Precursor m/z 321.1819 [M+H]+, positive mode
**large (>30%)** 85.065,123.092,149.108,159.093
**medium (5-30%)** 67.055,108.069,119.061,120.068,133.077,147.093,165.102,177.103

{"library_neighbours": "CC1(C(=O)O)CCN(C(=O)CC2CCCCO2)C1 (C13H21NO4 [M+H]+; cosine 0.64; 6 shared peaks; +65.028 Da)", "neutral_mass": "320.1736", "formula": "C17H24N2O4", "smiles": "CC(=O)N(C)c1ccccc1NC(=O)C(C)OCC1CCCO1", "instrument": "Bruker timsTOF Pro 2", "collision_energy": "40 eV", "ccs": "171.1"}
